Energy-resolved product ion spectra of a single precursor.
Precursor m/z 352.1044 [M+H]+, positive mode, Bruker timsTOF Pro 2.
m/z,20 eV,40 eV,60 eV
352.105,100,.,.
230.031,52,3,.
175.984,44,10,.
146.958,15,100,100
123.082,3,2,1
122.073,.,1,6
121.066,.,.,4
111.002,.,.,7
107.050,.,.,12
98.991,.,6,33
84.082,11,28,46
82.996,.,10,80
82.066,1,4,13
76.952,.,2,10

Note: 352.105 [C17H22NO3S2+] is the top peak at low CE, replaced by 146.958 [C4H3O2S2+] once the energy is high.
1. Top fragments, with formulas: 230.031 C9H12NO2S2+; 175.984 C5H6NO2S2+; 146.958 C4H3O2S2+; 107.050 C7H7O+; 84.082 C5H10N+; 82.996 C4H3S+; 82.066 C5H8N+
2. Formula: C17H21NO3S2
3. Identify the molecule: 4-(2,5-dimethylphenoxy)-1-(thiophene-3-sulfonyl)piperidine
4. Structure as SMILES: Cc1ccc(C)c(OC2CCN(S(=O)(=O)c3ccsc3)CC2)c1
